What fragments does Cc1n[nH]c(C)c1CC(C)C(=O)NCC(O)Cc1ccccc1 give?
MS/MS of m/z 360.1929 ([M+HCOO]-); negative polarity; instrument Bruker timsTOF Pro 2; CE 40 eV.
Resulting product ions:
[91.055,6]  [96.046,2]  [107.060,2]  [114.055,41]  [138.103,4]  [163.086,13]  [188.109,20]  [194.130,6]
[222.126,100]  [296.176,12]
